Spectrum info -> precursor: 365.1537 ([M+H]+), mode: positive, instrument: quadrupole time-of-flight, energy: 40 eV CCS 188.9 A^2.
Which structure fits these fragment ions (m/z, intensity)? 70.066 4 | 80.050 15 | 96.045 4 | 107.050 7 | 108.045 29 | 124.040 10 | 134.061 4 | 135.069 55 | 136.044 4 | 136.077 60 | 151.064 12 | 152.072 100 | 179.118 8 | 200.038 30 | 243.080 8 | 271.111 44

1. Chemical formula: C18H24N2O4S
2. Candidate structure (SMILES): CCN(CC)S(=O)(=O)c1ccc(=O)n(CCCOc2ccccc2)c1
